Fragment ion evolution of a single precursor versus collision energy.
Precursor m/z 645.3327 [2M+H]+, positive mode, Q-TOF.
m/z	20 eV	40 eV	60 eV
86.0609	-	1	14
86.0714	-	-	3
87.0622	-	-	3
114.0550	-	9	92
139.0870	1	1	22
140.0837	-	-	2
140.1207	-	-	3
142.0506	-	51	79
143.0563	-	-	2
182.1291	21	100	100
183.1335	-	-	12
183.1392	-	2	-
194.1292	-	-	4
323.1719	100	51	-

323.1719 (C15H23N4O4+) rules the low-energy spectrum, and 182.1291 (C9H16N3O+) rules the high-energy one.
fragments	323.1719 C15H23N4O4+; 182.1291 C9H16N3O+; 142.0506 C6H8NO3+; 139.0870 C7H11N2O+; 114.0550 C5H8NO2+; 86.0609 C4H8NO+
formula	C15H22N4O4
smiles	Cc1nnc(C2CCCN(C(=O)CN3CCOCC3=O)C2C)o1
